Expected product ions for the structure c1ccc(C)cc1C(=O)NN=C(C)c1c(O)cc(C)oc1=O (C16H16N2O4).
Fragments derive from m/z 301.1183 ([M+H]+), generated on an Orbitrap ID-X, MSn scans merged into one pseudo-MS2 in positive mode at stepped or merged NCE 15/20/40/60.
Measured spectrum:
m_z: [119.049, 91.054, 65.038, 109.065, 301.119]
h: [100, 94, 63, 25, 13]
annotation: ["C8H7O+", "C7H7+", "C5H5+", null, "C16H17N2O4+"]
